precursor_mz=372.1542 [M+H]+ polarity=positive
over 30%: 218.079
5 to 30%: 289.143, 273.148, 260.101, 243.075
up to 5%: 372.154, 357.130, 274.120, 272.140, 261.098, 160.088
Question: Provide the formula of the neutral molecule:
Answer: C17H20F3N3O3
Question: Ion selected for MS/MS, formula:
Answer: C17H21F3N3O3+
Question: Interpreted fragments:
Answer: 357.130 C16H18F3N3O3+; 260.101 C11H13F3N3O+; 218.079 C10H11F3NO+
Question: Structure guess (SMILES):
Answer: Cc1ccc(NCc2noc(C3CCOCC3)n2)c(OCC(F)(F)F)c1
Question: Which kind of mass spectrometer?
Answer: Bruker timsTOF Pro 2
Question: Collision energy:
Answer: 20 eV
Question: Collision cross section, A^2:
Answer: 189.9
